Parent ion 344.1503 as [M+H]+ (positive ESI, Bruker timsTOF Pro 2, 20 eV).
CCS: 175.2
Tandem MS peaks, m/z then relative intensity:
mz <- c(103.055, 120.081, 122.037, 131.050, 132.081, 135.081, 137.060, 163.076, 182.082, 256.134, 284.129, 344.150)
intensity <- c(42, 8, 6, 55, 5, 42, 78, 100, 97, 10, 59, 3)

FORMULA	C19H21NO5
SMILES	C(=O)(OC)C(C)(NC(=O)COc1ccccc1OC)c1ccccc1
